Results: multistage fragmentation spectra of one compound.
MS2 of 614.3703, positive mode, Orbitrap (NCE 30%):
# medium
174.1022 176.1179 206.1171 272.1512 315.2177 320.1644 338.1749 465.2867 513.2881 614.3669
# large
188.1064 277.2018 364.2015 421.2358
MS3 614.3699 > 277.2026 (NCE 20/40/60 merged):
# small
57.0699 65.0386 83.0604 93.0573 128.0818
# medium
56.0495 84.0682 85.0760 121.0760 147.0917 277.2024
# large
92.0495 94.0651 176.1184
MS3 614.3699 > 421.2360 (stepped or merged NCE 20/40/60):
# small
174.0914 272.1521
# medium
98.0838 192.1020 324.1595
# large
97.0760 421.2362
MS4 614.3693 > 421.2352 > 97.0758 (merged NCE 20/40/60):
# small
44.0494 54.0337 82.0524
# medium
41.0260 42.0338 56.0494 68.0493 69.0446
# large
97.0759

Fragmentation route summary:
C36H48N5O4+ -(C21H23NO3)-> C15H25N4O+
{"adduct": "[M+H]+", "formula": "C36H47N5O4", "smiles": "CC(C)(C)NC(=O)C1CN(Cc2cccnc2)CCN1CC(O)CC(Cc1ccccc1)C(=O)NC1c2ccccc2CC1O", "name": "indinavir"}
